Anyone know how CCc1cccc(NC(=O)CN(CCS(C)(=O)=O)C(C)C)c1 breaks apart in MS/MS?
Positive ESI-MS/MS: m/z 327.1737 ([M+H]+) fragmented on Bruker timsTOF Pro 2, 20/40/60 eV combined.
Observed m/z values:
78.9845:9 107.0163:8 136.0431:100 138.0397:6 178.0902:91 180.0873:6 285.1273:8 327.1744:24
